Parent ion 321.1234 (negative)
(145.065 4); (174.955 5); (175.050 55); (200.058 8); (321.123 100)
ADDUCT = [M-H]-
NEUTRAL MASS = 322.1317
CANDIDATE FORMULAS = C8H20F2N4O7 (+2.1 ppm), C11H19F5N2O3 (-2.8 ppm), C19H18N2O3 (-3.3 ppm), C11H20ClFN6O2 (-4.2 ppm); 24 CHNOPSFCl formulas within 5 ppm
FORMULA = C19H18N2O3
SMILES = CC(=O)Nc1ccc(NC(=O)c2oc3ccc(C)cc3c2C)cc1
INSTRUMENT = Orbitrap ID-X
COLLISION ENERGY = NCE 20%
